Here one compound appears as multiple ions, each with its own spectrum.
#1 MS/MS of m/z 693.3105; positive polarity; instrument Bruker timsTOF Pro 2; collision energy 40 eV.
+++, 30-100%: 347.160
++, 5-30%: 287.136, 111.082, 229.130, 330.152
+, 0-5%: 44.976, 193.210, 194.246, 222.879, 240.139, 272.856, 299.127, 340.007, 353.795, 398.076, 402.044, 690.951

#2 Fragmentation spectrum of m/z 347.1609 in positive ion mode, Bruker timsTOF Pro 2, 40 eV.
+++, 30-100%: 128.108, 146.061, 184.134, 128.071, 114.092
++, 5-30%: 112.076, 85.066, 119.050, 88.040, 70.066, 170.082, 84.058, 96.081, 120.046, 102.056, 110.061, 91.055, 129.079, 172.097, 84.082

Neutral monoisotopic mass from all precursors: 346.1516 from 693.3105 as [2M+H]+; 346.1536 from 347.1609 as [M+H]+.
1. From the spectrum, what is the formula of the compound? C18H22N2O5
2. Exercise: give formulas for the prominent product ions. from the [2M+H]+ precursor, 347.160 C18H23N2O5+, 111.082 C7H11O+
3. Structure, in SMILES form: CC(Oc1ccccc1C#N)C(=O)N(CCC(=O)O)CC1CCCO1
